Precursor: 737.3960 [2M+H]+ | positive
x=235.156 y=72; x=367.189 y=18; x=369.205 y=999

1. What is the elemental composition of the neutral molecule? C19H24N6O2
2. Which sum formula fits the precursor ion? C38H49N12O4+
3. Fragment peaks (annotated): 235.156 C12H19N4O+
4. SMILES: Cc1ccc(NC(=O)N2CCOC(c3ccnc(N4CCCC4)n3)C2)cn1
5. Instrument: Bruker timsTOF Pro 2
6. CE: 20 eV
